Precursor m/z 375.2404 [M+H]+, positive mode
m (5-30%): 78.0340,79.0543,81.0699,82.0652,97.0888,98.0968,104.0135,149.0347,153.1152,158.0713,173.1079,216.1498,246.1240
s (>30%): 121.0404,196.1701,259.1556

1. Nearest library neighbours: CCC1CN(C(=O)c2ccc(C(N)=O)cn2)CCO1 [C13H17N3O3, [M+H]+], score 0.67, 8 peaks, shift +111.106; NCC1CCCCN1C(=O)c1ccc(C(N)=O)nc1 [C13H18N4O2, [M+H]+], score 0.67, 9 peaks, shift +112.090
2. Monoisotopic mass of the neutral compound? 374.2318
3. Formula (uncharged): C20H30N4O3
4. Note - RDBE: 8
5. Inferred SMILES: CC(C)C(C)C(=O)N1CCCCC1CN(C)C(=O)c1cccc(C(N)=O)n1
6. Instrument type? Bruker timsTOF Pro 2
7. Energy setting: 60 eV
8. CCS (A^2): 184.9
